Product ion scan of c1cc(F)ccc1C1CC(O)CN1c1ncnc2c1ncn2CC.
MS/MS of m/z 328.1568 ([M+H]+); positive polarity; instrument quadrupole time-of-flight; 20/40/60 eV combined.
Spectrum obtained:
{"masses": [146.0572,148.0683,149.0756,161.0474,172.0627,178.0739,189.0781,201.1017,206.1043,310.1470,328.1575],
 "heights": [0.12,0.08,0.09,0.17,0.07,0.10,0.07,0.14,0.51,0.16,1.00],
 "ann": ["","C10H9F+","C10H10F+","C7H5N4O+","","C7H8N5O+","C9H9N4O+","","C9H12N5O+","C17H17FN5+","C17H19FN5O+"]}
